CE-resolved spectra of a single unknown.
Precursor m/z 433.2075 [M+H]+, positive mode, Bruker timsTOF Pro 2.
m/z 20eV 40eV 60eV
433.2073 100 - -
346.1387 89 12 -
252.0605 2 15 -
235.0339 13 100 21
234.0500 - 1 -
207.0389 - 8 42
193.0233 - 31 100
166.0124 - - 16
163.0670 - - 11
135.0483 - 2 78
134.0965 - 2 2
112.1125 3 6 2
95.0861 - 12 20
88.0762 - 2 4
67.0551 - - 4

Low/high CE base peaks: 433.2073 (C22H30FN4O2S+) / 193.0233 (C9H6FN2S+).
Formula:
C22H29FN4O2S
Which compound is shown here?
2-{[5-(4-fluorophenyl)-1H-imidazol-2-yl]sulfanyl}-N-{[1-(morpholin-4-yl)cyclohexyl]methyl}acetamide
SMILES:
O=C(CSc1ncc(-c2ccc(F)cc2)[nH]1)NCC1(N2CCOCC2)CCCCC1
